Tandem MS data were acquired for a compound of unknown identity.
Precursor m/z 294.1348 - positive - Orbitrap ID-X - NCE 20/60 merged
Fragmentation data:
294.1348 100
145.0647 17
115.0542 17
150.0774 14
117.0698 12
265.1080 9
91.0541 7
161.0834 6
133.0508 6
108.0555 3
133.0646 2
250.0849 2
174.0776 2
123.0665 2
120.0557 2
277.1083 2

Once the [M+H-H2O]+ adduct is accounted for, M = 294.1348 + 17.0033 = 311.1381 Da.
The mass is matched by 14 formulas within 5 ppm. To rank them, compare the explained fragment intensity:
C16H17N5O2 -0.4 ppm, 100%
C13H18FN5O3 -4.1 ppm, 88%
C15H21NO6 +3.9 ppm, 60%
Looks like C16H17N5O2 is the answer: fragments fit, -0.4 ppm, RDBE 11.
Here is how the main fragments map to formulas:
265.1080 C15H13N4O+, loss of CH3N
161.0834 C10H11NO+, loss of C6H5N4
150.0774 C6H8N5+, loss of C10H8O
145.0647 C10H9O+, loss of C6H7N5
133.0508 C6H5N4+, loss of C10H11NO
117.0698 C9H9+, loss of C7H7N5O
115.0542 C9H7+, loss of C7H9N5O
91.0541 C7H7+, loss of C9H9N5O; benzyl/tropylium
The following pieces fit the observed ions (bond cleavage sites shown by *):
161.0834 *NCC(*)c1ccc2c(c1)CCO2
150.0774 *Nc1ncnc2c1ncn2C
145.0647 *CC(*)c1ccc2c(c1)CCO2
133.0508 *c1ncnc2c1ncn2C
Note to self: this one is C1Cc2cc(C(O)CNc3ncnc4c3ncn4C)ccc2O1, C16H17N5O2.
